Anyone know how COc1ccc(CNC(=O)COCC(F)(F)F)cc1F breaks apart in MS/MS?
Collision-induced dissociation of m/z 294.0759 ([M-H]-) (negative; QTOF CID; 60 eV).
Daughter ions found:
strong (>30%): 79.000 136.020 138.036
medium (5-30%): 68.997 90.012 105.034 110.017 115.012 116.013 135.028 149.028 160.021 162.036 164.015 177.023 220.022
CCS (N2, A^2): 163.9
